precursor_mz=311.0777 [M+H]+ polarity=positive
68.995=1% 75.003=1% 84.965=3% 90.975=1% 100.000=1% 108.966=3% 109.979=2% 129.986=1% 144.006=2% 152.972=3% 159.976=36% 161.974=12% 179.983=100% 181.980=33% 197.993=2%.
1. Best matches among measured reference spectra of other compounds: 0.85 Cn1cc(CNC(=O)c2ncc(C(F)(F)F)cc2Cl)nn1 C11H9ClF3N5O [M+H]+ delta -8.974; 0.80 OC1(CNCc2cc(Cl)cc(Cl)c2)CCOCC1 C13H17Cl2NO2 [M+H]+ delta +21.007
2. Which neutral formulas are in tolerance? C12H14ClF3N2O2 (+2.7 ppm), C14H14O8 (+5.0 ppm), C9H18ClF3N2O2S (-8.2 ppm), C15H15FO4S (+9.4 ppm); 63 CHNOPSFCl formulas within 10 ppm
3. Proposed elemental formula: C12H14ClF3N2O2
4. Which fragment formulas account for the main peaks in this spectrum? 179.983 C6H2ClF3N+; 159.976 C6HClF2N+
5. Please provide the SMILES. CC(C)C(O)CNC(=O)c1ncc(C(F)(F)F)cc1Cl
6. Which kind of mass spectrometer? Bruker timsTOF Pro 2
7. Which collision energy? 60 eV
8. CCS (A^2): 163.7
